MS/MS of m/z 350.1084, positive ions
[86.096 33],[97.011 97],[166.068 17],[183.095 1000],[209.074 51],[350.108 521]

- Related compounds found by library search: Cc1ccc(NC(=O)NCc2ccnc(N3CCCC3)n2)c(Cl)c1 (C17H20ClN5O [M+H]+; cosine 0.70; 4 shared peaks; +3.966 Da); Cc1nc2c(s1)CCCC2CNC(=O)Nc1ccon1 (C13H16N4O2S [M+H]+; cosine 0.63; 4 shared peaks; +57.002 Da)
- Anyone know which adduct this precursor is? [M+H]+
- Candidate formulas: C15H13F6N3 (-0.7 ppm), C17H20ClN3OS (-1.3 ppm), C19H21Cl2NO (+3.2 ppm), C13H21FN3O3PS (-4.0 ppm), C14H21ClFN3O2S (-4.5 ppm); 38 CHNOPSFCl formulas within 5 ppm
- So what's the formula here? C17H20ClN3OS
- PRECURSOR_FORMULA: C17H21ClN3OS+
- Structure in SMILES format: O=C(NCc1ccc(Cl)cc1)NC1CCN(Cc2ccsc2)C1
- Instrument: Orbitrap ID-X
- Energy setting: NCE 20
